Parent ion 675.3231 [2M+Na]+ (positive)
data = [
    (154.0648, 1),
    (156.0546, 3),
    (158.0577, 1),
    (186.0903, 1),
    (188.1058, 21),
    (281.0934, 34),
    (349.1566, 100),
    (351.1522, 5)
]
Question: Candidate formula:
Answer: C16H26N2O3S
Question: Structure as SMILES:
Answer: CCOc1ccccc1CN(C)S(=O)(=O)N(C)C(C)C1CC1
Question: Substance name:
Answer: (1-cyclopropylethyl)({[(2-ethoxyphenyl)methyl](methyl)sulfamoyl})methylamine
Question: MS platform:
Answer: Bruker timsTOF Pro 2
Question: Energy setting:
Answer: 60 eV
Question: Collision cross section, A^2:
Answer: 244.2
